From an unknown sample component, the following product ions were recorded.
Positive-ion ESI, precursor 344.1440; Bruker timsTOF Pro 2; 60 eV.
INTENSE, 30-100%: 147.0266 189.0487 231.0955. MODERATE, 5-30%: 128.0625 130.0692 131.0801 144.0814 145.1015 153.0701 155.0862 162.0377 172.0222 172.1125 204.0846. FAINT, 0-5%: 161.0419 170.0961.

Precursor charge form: [M+H]+. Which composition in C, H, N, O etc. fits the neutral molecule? C18H21N3O2S. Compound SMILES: CC(=O)NC(C)C(=O)Nc1nc(-c2ccc3c(c2)CCCC3)cs1.
